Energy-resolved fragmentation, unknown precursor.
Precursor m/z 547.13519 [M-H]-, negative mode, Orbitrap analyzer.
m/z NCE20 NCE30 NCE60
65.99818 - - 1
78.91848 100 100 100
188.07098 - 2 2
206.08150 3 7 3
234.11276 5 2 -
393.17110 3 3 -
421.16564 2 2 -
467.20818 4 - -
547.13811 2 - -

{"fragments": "78.91848 Br-", "formula": "C28H29BrN4O3", "smiles": "n1ccc2ccncc2c1Nc1ccc(CC(NC2=C(Br)C(=O)C23CCCCC3)C(=O)OCC)cc1", "name": "Zaurategrast ethyl ester"}
